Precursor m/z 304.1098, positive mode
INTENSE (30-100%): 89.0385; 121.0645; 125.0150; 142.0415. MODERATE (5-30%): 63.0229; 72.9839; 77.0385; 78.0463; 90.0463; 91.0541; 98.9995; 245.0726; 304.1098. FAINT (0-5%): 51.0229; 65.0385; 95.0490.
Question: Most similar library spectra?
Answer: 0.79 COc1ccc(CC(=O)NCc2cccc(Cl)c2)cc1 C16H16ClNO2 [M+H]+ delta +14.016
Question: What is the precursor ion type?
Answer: [M+H]+
Question: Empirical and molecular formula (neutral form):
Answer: C17H18ClNO2
Question: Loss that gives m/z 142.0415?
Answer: C10H10O2
Question: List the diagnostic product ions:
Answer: 125.0150 = chlorobenzyl, 121.0645 = methoxybenzyl, 91.0541 = benzyl/tropylium, 77.0385 = phenyl
Question: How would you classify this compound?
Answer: Benzenoids > Phenol ethers
Question: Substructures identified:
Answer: amide; methoxy; benzene ring; aryl chloride
Question: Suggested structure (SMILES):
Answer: COc1ccc(CCC(=O)NCc2ccccc2Cl)cc1
Question: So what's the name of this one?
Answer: N-(2-chlorobenzyl)-3-(4-methoxyphenyl)propanamide
Question: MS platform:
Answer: Orbitrap ID-X, MSn scans merged into one pseudo-MS2
Question: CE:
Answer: merged NCE 20/30/40/60
